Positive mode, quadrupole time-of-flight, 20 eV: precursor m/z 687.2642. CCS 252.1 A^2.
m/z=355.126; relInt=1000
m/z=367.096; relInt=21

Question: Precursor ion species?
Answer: [2M+Na]+
Question: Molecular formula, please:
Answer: C17H20N2O5
